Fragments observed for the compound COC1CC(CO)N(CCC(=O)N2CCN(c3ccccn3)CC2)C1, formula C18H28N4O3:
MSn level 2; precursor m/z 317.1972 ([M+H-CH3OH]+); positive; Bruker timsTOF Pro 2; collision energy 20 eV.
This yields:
[147.0924, 6][C9H11N2+] [164.1189, 10][C9H14N3+] [174.1032, 4][C10H12N3+] [192.1140, 100][C10H14N3O+] [218.0932, 9] [317.1979, 66][C17H25N4O2+]
